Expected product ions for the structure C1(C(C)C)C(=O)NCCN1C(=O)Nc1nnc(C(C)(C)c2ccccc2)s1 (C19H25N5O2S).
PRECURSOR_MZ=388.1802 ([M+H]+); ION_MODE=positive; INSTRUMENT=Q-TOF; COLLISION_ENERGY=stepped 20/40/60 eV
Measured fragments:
72.082:3(C4H10N+) 87.056:6(C3H7N2O+) 91.055:16 98.098:8(C6H12N+) 99.056:3(C4H7N2O+) 115.124:33(C6H15N2+) 119.087:29(C9H11+) 127.992:12(C3H2N3OS+) 141.103:72(C7H13N2O+) 143.119:5(C7H15N2O+) 168.023:3(C6H6N3OS+) 169.098:11(C8H13N2O2+) 220.091:26(C11H14N3S+) 246.071:71(C12H12N3OS+) 360.187:18(C18H26N5OS+) 388.181:100(C19H26N5O2S+)
Collision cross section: 199.4
